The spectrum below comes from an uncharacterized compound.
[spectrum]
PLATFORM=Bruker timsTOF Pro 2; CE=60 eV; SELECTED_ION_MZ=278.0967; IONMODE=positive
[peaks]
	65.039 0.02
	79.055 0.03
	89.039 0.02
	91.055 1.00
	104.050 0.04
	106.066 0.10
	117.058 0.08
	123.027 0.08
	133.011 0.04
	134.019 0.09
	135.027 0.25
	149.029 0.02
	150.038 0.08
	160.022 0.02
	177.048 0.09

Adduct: [M+H]+
Formula: C13H15N3O2S
Name: 3-(1-hydroxypropan-2-yl)-1-(5-phenyl-1,3-thiazol-2-yl)urea
Smiles: CC(CO)NC(=O)Nc1ncc(-c2ccccc2)s1
